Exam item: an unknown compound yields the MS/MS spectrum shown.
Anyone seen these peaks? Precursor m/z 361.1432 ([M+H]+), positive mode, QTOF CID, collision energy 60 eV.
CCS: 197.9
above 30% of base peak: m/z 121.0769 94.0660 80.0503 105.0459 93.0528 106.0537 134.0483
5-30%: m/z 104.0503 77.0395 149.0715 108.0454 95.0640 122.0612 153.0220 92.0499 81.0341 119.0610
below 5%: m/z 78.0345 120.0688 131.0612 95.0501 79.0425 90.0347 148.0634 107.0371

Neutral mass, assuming [M+H]+: 361.1432 - 1.0073 = 360.1359 Da.
Of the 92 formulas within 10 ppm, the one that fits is C18H21ClN4O2 (+1.7 ppm, RDBE 10).
Consistent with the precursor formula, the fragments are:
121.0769 C7H9N2+, loss of C11H13ClN2O2
104.0503 C7H6N+, loss of C11H16ClN3O2
94.0660 C6H8N+, loss of C12H14ClN3O2
80.0503 C5H6N+, loss of C13H16ClN3O2
77.0395 C6H5+, loss of C12H17ClN4O2; phenyl
Which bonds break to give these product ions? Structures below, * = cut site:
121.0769 *C1CC1c1cnn(C)c1
Output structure Cn1cc(C2CC2C(=O)Nc2cccc(Cl)c2N2CCOCC2)cn1, formula C18H21ClN4O2.
